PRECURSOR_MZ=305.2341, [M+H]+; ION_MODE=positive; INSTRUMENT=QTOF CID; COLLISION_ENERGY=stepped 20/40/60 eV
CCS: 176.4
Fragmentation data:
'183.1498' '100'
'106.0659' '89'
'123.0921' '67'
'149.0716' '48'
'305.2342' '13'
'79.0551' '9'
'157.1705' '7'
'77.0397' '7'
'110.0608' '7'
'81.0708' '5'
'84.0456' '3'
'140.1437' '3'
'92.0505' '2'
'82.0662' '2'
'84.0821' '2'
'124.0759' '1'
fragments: 183.1498 C10H19N2O+, 157.1705 C9H21N2+, 149.0716 C8H9N2O+, 123.0921 C7H11N2+, 110.0608 C6H8NO+, 106.0659 C7H8N+, 79.0551 C6H7+, 77.0397 C6H5+
formula: C17H28N4O
rdbe: 6
smiles: Cc1cccnc1CNC(=O)NC1CC(C)(C)NC(C)(C)C1
name: 3-[(3-methylpyridin-2-yl)methyl]-1-(2,2,6,6-tetramethylpiperidin-4-yl)urea
